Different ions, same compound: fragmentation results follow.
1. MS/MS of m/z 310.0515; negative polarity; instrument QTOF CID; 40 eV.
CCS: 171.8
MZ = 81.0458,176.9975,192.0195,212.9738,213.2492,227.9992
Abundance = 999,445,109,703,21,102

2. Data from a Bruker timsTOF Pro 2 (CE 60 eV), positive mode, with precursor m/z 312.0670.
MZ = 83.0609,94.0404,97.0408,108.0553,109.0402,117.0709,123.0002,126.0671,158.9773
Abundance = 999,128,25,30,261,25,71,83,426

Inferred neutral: 311.0588 from 310.0515 as [M-H]-, 311.0597 from 312.0670 as [M+H]+
{"formula": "C14H15Cl2N3O", "fragments": "from the [M-H]- precursor, 227.9992 C10H8Cl2NO-; 212.9738 C9H5Cl2NO-; 81.0458 C4H5N2-", "smiles": "Cn1nccc1C(=O)NC(C)(C)c1ccc(Cl)c(Cl)c1"}
